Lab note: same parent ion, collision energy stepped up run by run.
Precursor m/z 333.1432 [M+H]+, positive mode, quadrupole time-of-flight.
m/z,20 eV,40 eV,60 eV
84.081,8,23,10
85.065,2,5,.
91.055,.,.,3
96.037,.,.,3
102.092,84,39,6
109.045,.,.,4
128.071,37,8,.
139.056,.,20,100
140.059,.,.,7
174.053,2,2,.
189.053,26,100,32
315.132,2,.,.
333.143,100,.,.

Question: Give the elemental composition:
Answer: C15H19F3N2O3
Question: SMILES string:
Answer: COc1ccc(C(NC(=O)N2CCCC2CO)C(F)(F)F)cc1
